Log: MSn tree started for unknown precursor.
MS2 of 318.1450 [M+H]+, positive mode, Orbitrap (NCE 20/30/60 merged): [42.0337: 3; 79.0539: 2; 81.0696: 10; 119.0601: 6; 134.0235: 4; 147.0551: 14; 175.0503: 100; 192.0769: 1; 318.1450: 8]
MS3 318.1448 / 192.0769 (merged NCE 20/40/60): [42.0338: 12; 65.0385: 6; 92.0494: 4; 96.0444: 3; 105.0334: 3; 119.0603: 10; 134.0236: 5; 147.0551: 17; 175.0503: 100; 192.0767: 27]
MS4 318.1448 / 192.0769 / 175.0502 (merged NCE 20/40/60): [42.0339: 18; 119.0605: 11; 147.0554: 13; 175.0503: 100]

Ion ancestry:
C16H20N3O4+, minus C7H10O2 gives C9H10N3O2+, minus H3N gives C9H7N2O2+
Question: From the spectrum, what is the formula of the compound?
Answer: C16H19N3O4
Question: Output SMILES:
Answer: Cn1cc(C(=O)NC2CCC(C(=O)O)CC2)c(-c2ccco2)n1
